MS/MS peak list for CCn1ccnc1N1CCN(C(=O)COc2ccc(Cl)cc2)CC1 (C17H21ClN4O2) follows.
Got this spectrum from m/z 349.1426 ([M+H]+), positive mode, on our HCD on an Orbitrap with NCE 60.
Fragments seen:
mz,intensity,formula
68.036,9,C3H4N2+
69.044,4,C3H5N2+
83.047,5,C3H5N3+
96.055,7,C4H6N3+
96.068,5,C5H8N2+
98.060,3,C5H8NO+
110.071,8,C5H8N3+
112.075,4,C6H10NO+
112.086,5,C5H10N3+
113.083,4,
122.071,8,C6H8N3+
124.086,100,C6H10N3+
134.071,4,C7H8N3+
136.087,7,C7H10N3+
138.102,9,C7H12N3+
181.145,10,C9H17N4+
